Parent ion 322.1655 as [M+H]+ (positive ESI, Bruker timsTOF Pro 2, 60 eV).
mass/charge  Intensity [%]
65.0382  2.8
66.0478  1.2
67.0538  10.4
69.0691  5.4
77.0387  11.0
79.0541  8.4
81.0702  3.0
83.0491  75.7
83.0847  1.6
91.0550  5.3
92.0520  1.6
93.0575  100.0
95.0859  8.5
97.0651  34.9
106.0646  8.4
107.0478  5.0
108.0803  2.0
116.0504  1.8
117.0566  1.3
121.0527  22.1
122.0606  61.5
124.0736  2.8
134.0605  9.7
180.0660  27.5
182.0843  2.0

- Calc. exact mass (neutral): 321.1576
- Elemental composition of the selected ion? C17H24NO5+
- List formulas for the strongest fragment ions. 122.0606 C7H8NO+; 93.0575 C6H7N+; 83.0491 C5H7O+
- Suggest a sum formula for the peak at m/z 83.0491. C5H7O+
- Precursor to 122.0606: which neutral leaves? C10H16O4
- Do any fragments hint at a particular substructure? 77.0387 = phenyl
- Proposed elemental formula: C17H23NO5
- Rings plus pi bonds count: 7
- Substructure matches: carboxylic acid, amide, benzene ring
- Deduced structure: OC(=O)COc1ccc(NC(=O)C(C)C2CCOCC2)c(C)c1
